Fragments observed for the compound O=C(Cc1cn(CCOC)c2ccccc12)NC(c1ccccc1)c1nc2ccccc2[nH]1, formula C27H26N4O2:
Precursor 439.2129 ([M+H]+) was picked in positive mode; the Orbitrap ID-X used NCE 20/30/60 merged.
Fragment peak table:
59.0489	43	C3H7O+
130.0650	34	C9H8N+
188.1069	207	C12H14NO+
206.0839	62	C14H10N2+
207.0917	999	C14H11N2+
216.1021	28	C13H14NO2+
224.1186	35	C14H14N3+
394.1917	26
439.2126	438	C27H27N4O2+
